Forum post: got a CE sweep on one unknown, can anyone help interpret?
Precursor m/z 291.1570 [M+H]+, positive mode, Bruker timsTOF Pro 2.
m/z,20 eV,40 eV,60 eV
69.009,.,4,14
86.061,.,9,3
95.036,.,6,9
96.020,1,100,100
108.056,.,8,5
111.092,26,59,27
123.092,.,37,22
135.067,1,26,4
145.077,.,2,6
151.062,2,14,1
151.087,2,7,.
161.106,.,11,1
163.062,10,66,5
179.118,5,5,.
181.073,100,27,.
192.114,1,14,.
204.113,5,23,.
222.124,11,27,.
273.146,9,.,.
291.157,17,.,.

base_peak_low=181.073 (C7H9N4O2+); base_peak_high=96.020 (C3H2N3O+)
- Fragment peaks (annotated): 222.124 C11H16N3O2+; 204.113 C11H14N3O+; 192.114 C10H14N3O+; 181.073 C7H9N4O2+; 163.062 C7H7N4O+; 161.106 C10H13N2+; 151.062 C6H7N4O+; 135.067 C6H7N4+
- Formula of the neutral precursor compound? C13H18N6O2
- SMILES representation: Cc1nn(C)c(C)c1C1OCCC1NC(=O)c1nc[nH]n1
